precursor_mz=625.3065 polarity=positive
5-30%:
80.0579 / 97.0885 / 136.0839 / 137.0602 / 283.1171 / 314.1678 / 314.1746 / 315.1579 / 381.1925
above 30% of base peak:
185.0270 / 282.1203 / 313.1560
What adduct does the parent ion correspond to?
[2M+H]+
What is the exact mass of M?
312.1508
Molecular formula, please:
C15H24N2O3S
Deduce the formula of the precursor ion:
C30H49N4O6S2+
Fragment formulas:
185.0270 C8H9O3S+; 97.0885 C6H11N+
Q: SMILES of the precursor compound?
CNCC1CCCN(S(=O)(=O)c2cc(C)ccc2OC)C1
Instrument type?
Bruker timsTOF Pro 2
CE:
60 eV
Collision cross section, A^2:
245.4
